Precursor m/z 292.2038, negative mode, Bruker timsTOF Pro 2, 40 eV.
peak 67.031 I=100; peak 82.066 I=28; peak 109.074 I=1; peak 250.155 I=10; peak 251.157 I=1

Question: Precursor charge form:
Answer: [M-H]-
Question: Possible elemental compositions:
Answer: C13H28FN3O3 (-1.3 ppm), C16H27N3O2 (+2.6 ppm), C14H32NO3P (-3.1 ppm); 9 CHNOPSFCl formulas within 10 ppm
Question: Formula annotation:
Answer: C16H27N3O2
Question: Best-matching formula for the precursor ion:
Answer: C16H26N3O2-
Question: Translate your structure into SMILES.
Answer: CC(C)n1nccc1C(=O)NCC1CCOC1C(C)(C)C
